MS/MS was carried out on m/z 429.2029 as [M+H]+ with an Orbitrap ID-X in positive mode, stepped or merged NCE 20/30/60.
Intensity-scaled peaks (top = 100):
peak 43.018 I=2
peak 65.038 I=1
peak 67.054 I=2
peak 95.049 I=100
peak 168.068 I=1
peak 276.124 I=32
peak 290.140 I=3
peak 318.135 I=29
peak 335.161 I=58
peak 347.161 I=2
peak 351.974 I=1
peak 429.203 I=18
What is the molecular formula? C24H24N6O2. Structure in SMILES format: Cc1ccc(CNC(=O)CCc2nnc3c4cc(-c5ccc(C)c(C)c5)nn4ccn23)o1.
